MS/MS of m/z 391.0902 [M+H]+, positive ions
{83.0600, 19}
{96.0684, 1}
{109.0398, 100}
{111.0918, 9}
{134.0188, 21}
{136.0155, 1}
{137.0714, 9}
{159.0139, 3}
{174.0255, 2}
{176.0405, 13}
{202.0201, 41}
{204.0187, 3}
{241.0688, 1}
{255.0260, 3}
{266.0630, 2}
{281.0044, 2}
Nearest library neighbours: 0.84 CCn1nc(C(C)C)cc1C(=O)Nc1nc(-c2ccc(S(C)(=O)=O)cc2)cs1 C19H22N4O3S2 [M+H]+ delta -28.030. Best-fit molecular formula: C17H18N4O3S2. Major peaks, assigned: 202.0201 C10H6N2OS+, 176.0405 C9H8N2S+, 111.0918 C6H11N2+, 109.0398 C5H5N2O+, 83.0600 C4H7N2+. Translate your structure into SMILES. CCn1nc(C)cc1C(=O)Nc1nc(-c2ccc(S(C)(=O)=O)cc2)cs1. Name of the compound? 1-ethyl-N-[4-(4-methanesulfonylphenyl)-1,3-thiazol-2-yl]-3-methyl-1H-pyrazole-5-carboxamide. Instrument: Bruker timsTOF Pro 2. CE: 60 eV. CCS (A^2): 203.4.
